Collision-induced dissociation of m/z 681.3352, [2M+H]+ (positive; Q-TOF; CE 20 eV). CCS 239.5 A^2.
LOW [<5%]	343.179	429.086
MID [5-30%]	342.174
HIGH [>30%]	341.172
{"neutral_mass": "340.1648", "formula": "C17H20N6O2"}
